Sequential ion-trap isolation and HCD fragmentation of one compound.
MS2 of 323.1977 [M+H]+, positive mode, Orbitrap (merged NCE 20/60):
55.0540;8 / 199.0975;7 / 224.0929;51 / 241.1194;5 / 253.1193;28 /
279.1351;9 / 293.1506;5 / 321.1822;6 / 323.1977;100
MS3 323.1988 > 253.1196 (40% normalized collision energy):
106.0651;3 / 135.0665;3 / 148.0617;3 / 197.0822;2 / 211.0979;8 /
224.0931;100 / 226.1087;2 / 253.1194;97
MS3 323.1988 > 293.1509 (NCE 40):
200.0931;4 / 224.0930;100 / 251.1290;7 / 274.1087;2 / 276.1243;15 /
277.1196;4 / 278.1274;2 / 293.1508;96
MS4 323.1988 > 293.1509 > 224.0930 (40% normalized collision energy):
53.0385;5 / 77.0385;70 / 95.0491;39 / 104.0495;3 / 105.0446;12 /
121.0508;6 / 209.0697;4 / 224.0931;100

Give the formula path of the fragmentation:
C18H23N6+ -(C5H10)-> C13H13N6+
C18H23N6+ -(C2H6)-> C16H17N6+ -(C4H7N)-> C12H10N5+
Which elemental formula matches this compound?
C18H22N6
Predicted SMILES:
CC1CCN(c2nc(Nc3ccccc3)c3cnn(C)c3n2)CC1
